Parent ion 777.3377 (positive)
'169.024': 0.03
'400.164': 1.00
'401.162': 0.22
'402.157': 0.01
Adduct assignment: [2M+Na]+. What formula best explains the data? C22H23N3O3. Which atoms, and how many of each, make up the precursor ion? C44H46N6NaO6+. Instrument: Bruker timsTOF Pro 2. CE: 20 eV. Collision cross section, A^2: 286.4.
